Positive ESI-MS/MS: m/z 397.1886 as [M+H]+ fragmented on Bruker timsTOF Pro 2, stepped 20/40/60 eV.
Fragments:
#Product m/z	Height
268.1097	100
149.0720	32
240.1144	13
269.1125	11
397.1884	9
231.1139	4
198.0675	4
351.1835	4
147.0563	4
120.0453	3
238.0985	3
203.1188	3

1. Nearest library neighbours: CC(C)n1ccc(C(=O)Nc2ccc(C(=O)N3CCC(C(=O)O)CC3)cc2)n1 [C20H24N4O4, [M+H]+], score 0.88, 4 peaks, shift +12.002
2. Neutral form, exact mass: 396.1798
3. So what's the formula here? C21H24N4O4
4. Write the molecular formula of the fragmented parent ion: C21H25N4O4+
5. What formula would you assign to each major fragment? 268.1097 C15H14N3O2+; 240.1144 C14H14N3O+; 231.1139 C13H15N2O2+; 198.0675 C11H8N3O+; 149.0720 C8H9N2O+
6. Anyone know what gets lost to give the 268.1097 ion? C6H11NO2
7. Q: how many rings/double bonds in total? 12
8. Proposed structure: O=C(Nc1cccc(C(=O)N2CCCCC2C(=O)O)c1)c1n[nH]c2c1CCCC2
